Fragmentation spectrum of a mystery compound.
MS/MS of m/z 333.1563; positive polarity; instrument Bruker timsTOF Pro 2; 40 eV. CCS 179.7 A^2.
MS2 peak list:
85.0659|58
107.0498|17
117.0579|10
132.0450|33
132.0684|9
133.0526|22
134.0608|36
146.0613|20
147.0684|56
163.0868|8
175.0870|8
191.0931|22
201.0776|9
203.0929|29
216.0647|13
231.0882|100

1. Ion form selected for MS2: [M+H]+
2. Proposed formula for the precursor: C16H21N4O4+
3. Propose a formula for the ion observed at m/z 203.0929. C10H11N4O+
4. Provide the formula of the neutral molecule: C16H20N4O4
5. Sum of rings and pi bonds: 9
6. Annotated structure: COc1cccc(-n2cc(NC(=O)COCC3CCCO3)nn2)c1
